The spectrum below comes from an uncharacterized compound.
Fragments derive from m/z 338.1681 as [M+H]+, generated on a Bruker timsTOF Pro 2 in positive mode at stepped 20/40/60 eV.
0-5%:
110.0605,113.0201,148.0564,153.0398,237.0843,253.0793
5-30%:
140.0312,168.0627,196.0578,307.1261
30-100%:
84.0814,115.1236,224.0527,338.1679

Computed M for [M+H]+: 338.1681 - 1.0073 = 337.1608
36 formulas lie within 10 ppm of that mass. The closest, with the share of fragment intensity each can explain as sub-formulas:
C12H27N5O2S2 +0.6 ppm, 100%
C12H19N9O3 -0.8 ppm, 99%
C17H21F2N3O2 +1.9 ppm, 100%
C11H23N5O7 +3.2 ppm, 99%
Explained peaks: C17H21F2N3O2 ties C12H27N5O2S2. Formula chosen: C17H21F2N3O2 (+1.9 ppm, RDBE 8).
Major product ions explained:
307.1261 C16H17F2N2O2+, loss of methylamine (CH5N)
224.0527 C11H8F2NO2+, loss of C6H14N2
196.0578 C10H8F2NO+, loss of C7H14N2O
168.0627 C9H8F2N+, loss of C8H14N2O2
140.0312 C7H4F2N+, loss of C10H18N2O2
115.1236 C6H15N2+, loss of C11H7F2NO2
84.0814 C5H10N+, loss of C12H12F2N2O2; tetrahydropyridinium (piperidine type)
Best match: 1-(3,5-difluorophenyl)-3-[3-(methylamino)piperidine-1-carbonyl]pyrrolidin-2-one (C17H21F2N3O2), SMILES CNC1CCCN(C(=O)C2CCN(c3cc(F)cc(F)c3)C2=O)C1
Mirror-image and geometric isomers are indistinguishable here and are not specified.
